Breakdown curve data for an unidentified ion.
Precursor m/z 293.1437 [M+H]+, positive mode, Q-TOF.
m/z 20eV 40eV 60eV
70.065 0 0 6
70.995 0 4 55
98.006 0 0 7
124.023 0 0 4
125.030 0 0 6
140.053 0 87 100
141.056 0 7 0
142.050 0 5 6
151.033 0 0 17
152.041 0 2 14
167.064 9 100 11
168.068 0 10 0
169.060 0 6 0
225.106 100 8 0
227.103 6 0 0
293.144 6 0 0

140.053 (C7H10NS+) becomes the base peak at high energy, while 225.106 (C11H17N2OS+) holds that role at low energy.
Which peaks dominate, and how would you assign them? 225.106 C11H17N2OS+, 167.064 C8H11N2S+, 152.041 C7H8N2S+, 151.033 C7H7N2S+, 140.053 C7H10NS+
Formula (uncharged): C14H20N4OS
Identify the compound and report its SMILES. CC(Cn1ccnc1)NC(=O)Cc1csc(C(C)C)n1
